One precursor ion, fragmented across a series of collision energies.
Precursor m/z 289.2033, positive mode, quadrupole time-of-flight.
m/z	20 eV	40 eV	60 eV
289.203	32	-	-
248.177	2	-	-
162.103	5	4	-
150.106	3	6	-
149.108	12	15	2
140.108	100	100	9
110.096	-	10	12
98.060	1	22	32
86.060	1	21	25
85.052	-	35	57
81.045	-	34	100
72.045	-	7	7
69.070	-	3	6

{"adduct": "[M+H]+", "fragments": "140.108 C8H14NO+, 110.096 C7H12N+, 98.060 C5H8NO+, 86.060 C4H8NO+", "formula": "C16H24N4O", "smiles": "C1CN(Cc2nnc(C3CC3)n2C2CC2)C(C2CC2)CO1"}
